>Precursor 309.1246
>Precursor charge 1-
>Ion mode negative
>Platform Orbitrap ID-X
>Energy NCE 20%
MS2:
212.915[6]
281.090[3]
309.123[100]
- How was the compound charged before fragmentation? [M-H]-
- What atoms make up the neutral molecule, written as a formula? C18H18N2O3
- RDBE: 11
